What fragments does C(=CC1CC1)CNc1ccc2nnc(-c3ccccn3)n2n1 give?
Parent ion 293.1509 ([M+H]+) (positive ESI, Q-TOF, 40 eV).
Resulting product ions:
Dominant [>30%] at m/z 79.0553 [C6H7+]	81.0713 [C6H9+]	198.0782 [C10H8N5+]	213.0894 [C10H9N6+].
Intermediate [5-30%] at m/z 77.0396 [C6H5+]	105.0457	168.0565	169.0640	212.0817 [C10H8N6+]	225.0889 [C11H9N6+].
